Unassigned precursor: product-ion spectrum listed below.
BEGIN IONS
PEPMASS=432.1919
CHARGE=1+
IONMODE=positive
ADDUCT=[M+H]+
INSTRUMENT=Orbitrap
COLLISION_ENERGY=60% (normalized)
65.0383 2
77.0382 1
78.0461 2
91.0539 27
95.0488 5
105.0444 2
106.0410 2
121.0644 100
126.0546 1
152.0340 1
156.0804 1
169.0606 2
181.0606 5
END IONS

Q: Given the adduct [M+H]+, what is the neutral mass? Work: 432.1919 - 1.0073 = 431.1846 Da.
Searched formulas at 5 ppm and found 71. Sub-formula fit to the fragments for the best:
C25H25N3O4 +0.3 ppm, 100%
C15H23F2N9O4 +1.2 ppm, 100%
C17H29N5O6S +1.8 ppm, 100%
C20H26ClN7O2 +2.3 ppm, 100%
C22H26FN3O5 -2.4 ppm, 100%
Fragment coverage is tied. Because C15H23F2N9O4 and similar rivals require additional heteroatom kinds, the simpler C25H25N3O4 is chosen (+0.3 ppm; RDBE 15).
MS2 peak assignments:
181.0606 C8H9N2O3+, loss of C17H17NO
121.0644 C8H9O+, loss of C17H17N3O3
95.0488 C6H7O+, loss of C19H19N3O3
91.0539 C7H7+, loss of C18H19N3O4; benzyl/tropylium
Annotation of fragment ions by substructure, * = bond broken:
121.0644 *Cc1cccc(OC)c1
95.0488 *Oc1cccc(*)c1
91.0539 *Cc1cccc(*)c1
Correct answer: COc1cccc(COc2cn(C)c(C(=O)NCCc3c[nH]c4ccccc34)cc2=O)c1 with formula C25H25N3O4
